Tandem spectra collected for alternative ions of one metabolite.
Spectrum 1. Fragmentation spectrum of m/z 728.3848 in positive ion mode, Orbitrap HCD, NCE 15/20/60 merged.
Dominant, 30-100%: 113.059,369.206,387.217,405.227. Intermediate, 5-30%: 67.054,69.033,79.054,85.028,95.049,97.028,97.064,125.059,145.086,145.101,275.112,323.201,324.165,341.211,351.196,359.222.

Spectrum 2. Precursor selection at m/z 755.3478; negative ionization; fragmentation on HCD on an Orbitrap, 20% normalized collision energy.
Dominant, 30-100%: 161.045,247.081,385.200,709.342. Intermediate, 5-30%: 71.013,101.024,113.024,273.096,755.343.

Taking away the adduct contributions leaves 710.3510 from 728.3848 as [M+NH4]+, 710.3496 from 755.3478 as [M+HCOO]-.
What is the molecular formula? C36H54O14. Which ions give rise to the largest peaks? from the [M+HCOO]- precursor, 709.342 C36H53O14-, 385.200 C23H29O5-, 247.081 C10H15O7-, 161.045 C6H9O5-, 101.024 C4H5O3-. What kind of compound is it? Steroids and steroid derivatives / Steroid lactones. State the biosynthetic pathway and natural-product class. Terpenoids > Steroids > Cardenolides. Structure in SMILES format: COC1CC(OC2CCC3(C=O)C4CCC5(C)C(C6=CC(=O)OC6)CCC5(O)C4CCC3(O)C2)OC(C)C1OC1OC(CO)C(O)C(O)C1O. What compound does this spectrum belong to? Strophanthin K. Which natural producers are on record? Strophanthus kombe, Adonis tianschanica and 1 more.
